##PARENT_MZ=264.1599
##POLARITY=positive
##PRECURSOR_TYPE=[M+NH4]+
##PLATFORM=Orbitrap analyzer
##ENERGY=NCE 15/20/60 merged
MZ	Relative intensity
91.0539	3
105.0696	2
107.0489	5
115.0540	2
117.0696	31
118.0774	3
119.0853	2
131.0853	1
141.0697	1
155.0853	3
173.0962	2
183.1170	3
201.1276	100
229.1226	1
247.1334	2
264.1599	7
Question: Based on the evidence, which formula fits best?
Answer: C15H18O3
Question: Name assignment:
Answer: Loxoprofen
Question: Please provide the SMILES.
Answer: CC(C(=O)O)c1ccc(CC2CCCC2=O)cc1
